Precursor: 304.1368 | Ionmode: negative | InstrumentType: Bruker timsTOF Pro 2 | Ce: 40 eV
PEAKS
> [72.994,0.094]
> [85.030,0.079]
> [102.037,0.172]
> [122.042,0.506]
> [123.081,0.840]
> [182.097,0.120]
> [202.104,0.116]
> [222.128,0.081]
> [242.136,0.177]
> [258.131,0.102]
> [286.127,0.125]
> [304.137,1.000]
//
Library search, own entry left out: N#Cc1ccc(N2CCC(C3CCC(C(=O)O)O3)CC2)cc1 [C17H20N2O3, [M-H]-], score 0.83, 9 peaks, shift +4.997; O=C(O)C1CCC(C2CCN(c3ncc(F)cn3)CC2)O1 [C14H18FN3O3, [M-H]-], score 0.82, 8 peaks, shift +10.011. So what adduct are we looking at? [M-H]-. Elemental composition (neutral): C14H21F2NO4. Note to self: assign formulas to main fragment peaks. 286.127 C14H18F2NO3-, 242.136 C13H18F2NO-, 123.081 C8H11O-, 122.042 C4H6F2NO-, 102.037 C4H5FNO-. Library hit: (2R,5S)-5-[1-(2,2-difluorobutanoyl)piperidin-4-yl]oxolane-2-carboxylic acid. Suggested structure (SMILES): CCC(F)(F)C(=O)N1CCC(C2CCC(C(=O)O)O2)CC1.
